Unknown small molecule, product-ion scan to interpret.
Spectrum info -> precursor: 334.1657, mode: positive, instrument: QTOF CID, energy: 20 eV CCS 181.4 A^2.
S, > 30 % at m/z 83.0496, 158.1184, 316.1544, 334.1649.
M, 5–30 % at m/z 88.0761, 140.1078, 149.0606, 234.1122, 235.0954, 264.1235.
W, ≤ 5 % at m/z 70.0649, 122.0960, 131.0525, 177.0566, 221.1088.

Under [M+H]+, neutral M equals 334.1657 - 1.0073 = 333.1584 Da.
The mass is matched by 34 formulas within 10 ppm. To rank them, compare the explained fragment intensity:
C18H23NO5 +2.4 ppm, 99%
C12H24N5O4P +5.5 ppm, 99%
C11H20FN7O4 +7.0 ppm, 99%
Tied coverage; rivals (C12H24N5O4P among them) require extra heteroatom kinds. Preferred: C18H23NO5, +2.4 ppm, RDBE 8.
Explaining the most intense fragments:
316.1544 C18H22NO4+, loss of water (H2O)
264.1235 C14H18NO4+, loss of C4H6O
158.1184 C8H16NO2+, loss of C10H8O3
149.0606 C9H9O2+, loss of C9H15NO3
140.1078 C8H14NO+, loss of C10H10O4
88.0761 C4H10NO+, loss of C14H14O4
83.0496 C5H7O+, loss of C13H17NO4
Annotation: CC1CN(C(=O)CCc2ccc(C(=O)O)cc2)CC2(CCOC2)O1, C18H23NO5
